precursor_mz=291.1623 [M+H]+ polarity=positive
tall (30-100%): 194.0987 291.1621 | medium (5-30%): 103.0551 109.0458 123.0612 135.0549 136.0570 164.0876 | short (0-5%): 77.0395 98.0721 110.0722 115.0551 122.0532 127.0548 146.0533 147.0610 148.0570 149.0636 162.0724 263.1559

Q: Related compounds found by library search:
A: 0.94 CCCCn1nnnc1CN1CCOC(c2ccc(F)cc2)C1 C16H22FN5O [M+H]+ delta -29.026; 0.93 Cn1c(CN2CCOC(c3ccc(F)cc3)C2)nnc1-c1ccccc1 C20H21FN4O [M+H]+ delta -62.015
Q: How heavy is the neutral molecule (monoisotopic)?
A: 290.1543
Q: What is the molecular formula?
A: C15H19FN4O
Q: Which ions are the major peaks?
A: 194.0987 C11H13FNO+; 164.0876 C10H11FN+; 136.0570 C8H7FN+; 123.0612 C8H8F+; 109.0458 C7H6F+
Q: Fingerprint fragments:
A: 109.0458 = fluorobenzyl
Q: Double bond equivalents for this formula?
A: 8
Q: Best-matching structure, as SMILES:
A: CCn1nncc1CN1CCOC(c2cccc(F)c2)C1
Q: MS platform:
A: Bruker timsTOF Pro 2
Q: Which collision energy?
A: 20/40/60 eV combined
Q: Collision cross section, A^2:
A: 172.9
